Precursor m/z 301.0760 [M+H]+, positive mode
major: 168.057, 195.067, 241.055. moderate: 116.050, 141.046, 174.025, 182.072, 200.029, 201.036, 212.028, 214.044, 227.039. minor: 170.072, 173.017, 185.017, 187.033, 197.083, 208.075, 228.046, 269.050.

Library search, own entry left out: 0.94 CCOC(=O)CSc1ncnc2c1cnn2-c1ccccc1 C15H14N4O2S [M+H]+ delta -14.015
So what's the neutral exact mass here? 300.0681
Formula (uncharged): C14H12N4O2S
Functional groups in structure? ester, methoxy, thioether, benzene ring, pyrazole, pyrimidine
Give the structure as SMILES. c1(SCC(=O)OC)ncnc2c1cnn2-c1ccccc1
MS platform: Bruker timsTOF Pro 2
CE: 40 eV
CCS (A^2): 165.9
